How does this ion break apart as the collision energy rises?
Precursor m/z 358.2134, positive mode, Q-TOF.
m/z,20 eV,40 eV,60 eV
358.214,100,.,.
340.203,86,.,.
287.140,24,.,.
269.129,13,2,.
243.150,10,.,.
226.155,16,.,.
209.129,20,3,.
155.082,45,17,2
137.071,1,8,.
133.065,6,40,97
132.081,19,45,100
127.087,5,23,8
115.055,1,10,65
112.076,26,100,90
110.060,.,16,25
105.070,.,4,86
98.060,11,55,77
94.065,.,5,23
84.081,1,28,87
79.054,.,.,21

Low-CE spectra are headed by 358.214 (C20H28N3O3+); high-CE spectra are headed by 132.081 (C9H10N+).
What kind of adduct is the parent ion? [M+H]+. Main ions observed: 340.203 C20H26N3O2+; 287.140 C16H19N2O3+; 269.129 C16H17N2O2+; 226.155 C11H20N3O2+; 209.129 C11H17N2O2+; 155.082 C7H11N2O2+; 133.065 C9H9O+; 132.081 C9H10N+. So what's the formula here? C20H27N3O3. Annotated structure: O=C(NC1c2ccccc2CC1O)C1CCN(C(=O)N2CCCC2)CC1. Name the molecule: N-(2-hydroxy-2,3-dihydro-1H-inden-1-yl)-1-(pyrrolidine-1-carbonyl)piperidine-4-carboxamide.
